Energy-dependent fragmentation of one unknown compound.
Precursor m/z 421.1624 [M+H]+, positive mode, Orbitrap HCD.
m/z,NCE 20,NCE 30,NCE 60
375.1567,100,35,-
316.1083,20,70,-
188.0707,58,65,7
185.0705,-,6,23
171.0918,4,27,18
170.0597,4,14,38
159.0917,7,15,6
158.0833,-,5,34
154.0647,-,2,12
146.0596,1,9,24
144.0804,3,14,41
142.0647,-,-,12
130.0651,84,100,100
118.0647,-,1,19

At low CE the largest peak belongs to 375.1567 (C20H19N6O2+); by high CE, 130.0651 (C9H8N+) is largest.
FRAGMENTS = 375.1567 C20H19N6O2+, 188.0707 C11H10NO2+, 185.0705 C11H9N2O+, 171.0918 C11H11N2+, 170.0597 C11H8NO+, 159.0917 C10H11N2+, 158.0833 C10H10N2+, 154.0647 C11H8N+
FORMULA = C21H20N6O4
SMILES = Cn1nnc(-c2ccc(OCC(=O)NC(Cc3c[nH]c4ccccc34)C(=O)O)cc2)n1
